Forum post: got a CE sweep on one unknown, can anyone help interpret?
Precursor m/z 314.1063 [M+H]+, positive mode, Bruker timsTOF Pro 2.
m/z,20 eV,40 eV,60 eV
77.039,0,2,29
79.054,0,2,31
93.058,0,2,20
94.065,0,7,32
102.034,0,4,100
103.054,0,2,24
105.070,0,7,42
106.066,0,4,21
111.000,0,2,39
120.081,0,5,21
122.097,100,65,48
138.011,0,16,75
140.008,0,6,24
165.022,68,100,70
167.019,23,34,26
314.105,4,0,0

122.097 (C8H12N+) dominates at low energy and 102.034 (C7H4N+) at high energy.
Fragments: 165.022 C8H6ClN2+; 138.011 C7H5ClN+; 122.097 C8H12N+; 120.081 C8H10N+; 111.000 C6H4Cl+; 106.066 C7H8N+; 105.070 C8H9+; 103.054 C8H7+
Formula: C17H16ClN3O
Smiles: CCc1ccccc1NC(=O)CNc1cccc(Cl)c1C#N
Name: 2-[(3-chloro-2-cyanophenyl)amino]-N-(2-ethylphenyl)acetamide
